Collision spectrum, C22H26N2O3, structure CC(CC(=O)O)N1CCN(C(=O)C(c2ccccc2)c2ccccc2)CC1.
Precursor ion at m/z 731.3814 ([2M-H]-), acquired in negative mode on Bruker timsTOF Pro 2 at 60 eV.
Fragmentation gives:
171.114, 100
279.151, 40
167.087, 18
365.189, 13
117.034, 3
224.107, 3
91.056, 3
Collision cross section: 272.1
